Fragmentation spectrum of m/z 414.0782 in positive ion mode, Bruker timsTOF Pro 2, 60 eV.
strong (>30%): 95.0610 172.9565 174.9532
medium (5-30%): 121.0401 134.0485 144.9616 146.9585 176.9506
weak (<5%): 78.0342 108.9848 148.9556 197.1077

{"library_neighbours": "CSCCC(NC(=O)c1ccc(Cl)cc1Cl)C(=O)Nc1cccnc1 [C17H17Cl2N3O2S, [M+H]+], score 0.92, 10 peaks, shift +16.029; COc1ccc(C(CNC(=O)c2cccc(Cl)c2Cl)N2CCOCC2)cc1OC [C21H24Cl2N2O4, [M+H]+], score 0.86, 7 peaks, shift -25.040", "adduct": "[M+H]+", "candidate_formulas": "C21H17Cl2N3O2 (+2.8 ppm), C13H11F3N9O2P (-3.9 ppm), C10H15ClF2N9O3P (+4.2 ppm); 230 CHNOPSFCl formulas within 10 ppm", "formula": "C21H17Cl2N3O2", "precursor_ion": "C21H18Cl2N3O2+", "groups": "amide; benzene ring; pyridine; aryl chloride", "name": "2-[(2,4-dichlorophenyl)formamido]-3-phenyl-N-(pyridin-3-yl)propanamide", "smiles": "O=C(NC(Cc1ccccc1)C(=O)Nc1cccnc1)c1ccc(Cl)cc1Cl"}
